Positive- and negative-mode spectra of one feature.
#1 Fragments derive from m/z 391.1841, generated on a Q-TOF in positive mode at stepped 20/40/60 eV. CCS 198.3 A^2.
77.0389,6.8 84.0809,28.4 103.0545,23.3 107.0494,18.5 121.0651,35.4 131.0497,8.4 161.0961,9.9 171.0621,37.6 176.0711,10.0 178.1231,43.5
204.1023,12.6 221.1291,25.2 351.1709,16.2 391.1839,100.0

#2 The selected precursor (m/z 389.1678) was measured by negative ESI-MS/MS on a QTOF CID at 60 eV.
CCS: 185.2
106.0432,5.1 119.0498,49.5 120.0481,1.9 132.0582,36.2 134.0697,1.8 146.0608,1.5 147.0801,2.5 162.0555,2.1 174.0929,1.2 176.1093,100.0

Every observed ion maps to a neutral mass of 390.1768 from 391.1841 as [M+H]+, 390.1751 from 389.1678 as [M-H]-.
- Chemical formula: C21H24F2N2O3
- Major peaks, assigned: from the [M-H]- precursor, 132.0582 C9H8O-, 119.0498 C8H7O-
- Enter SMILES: CC(NC(=O)N1CCC(c2ccc(O)cc2)CC1)c1cccc(OC(F)F)c1
